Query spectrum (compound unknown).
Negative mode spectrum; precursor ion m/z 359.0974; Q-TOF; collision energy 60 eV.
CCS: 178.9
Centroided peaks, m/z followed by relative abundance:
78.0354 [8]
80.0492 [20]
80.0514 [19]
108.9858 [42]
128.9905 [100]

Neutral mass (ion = [M-H]-): 359.0974 + 1.0073 = 360.1047 Da.
110 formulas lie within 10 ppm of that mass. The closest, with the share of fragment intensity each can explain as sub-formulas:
C12H18ClFN8S -0.3 ppm, 100%
C16H19ClF2N2O3 -1.5 ppm, 100%
C12H20N6O3S2 +2.3 ppm, 100%
C10H17N8O5P -3.5 ppm, 100%
Fragment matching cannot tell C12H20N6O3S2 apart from C16H19ClF2N2O3; the correct formula is C16H19ClF2N2O3 (-1.5 ppm, RDBE 7).
Assign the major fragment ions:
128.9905 C6H3ClF-, loss of C10H15FN2O3
80.0492 C5H6N-, loss of C11H12ClF2NO3
78.0354 C5H4N-, loss of C11H14ClF2NO3
Identified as O=C(NC1CCOC1c1ccc(Cl)c(F)c1)N1CCC(F)(CO)C1 (molecular formula C16H19ClF2N2O3).
